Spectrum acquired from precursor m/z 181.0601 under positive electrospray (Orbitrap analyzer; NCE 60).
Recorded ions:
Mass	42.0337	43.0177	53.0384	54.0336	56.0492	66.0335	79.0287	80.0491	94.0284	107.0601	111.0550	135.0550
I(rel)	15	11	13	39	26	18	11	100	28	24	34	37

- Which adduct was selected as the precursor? [M+H]+
- Which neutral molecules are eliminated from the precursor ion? CH2O2 (formic acid (or H2O + CO)) to 135.0550
- Chemical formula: C8H8N2O3
- Proposed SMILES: CC(=O)Nc1ccc(C(=O)O)nc1
